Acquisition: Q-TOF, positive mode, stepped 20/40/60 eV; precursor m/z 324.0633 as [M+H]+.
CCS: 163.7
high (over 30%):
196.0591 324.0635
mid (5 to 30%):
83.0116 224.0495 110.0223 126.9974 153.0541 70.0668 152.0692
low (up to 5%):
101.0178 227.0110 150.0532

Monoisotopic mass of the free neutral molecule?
323.0551
MS2 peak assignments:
152.0692 C6H9F3N+, 110.0223 C3H3F3N+, 83.0116 C4H3O2+, 70.0668 C4H8N+
What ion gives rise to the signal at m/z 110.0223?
C3H3F3N+
To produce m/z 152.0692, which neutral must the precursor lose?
C5H4N2O3S
Characteristic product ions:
70.0668 = pyrrolinium (proline/pyrrolidine immonium)
MolecularFormula:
C11H12F3N3O3S
Inferred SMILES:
O=C(Nc1nccs1)C1CCCN1C(=O)OCC(F)(F)F
